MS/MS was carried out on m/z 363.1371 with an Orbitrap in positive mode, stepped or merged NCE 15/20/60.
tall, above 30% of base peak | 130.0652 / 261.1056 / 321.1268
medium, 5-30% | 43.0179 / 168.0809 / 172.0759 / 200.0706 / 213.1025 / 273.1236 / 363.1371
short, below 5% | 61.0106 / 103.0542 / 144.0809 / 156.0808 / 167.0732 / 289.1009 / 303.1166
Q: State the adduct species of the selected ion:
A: [M+H]+
Q: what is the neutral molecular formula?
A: C18H22N2O4S
Q: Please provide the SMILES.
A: CSCCC(NC(=O)Cn1cc(C(C)=O)c2ccccc21)C(=O)OC
